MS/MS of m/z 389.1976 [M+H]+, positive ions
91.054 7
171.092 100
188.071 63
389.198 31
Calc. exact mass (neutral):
388.1899
Which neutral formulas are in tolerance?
C20H33FO2S2 (-0.7 ppm), C23H24N4O2 (+1.0 ppm), C19H29FO7 (+1.5 ppm), C11H27F2N8O3P (-2.2 ppm), C23H32OS2 (+2.2 ppm); 46 CHNOPSFCl formulas within 5 ppm
Formula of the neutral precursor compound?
C23H24N4O2
What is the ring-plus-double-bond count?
14
Connectivity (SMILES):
CC(=O)N1CCc2cc(C(=O)N(C)Cc3nccn3Cc3ccccc3)ccc21
Which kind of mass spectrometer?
Orbitrap ID-X
CE:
NCE 20
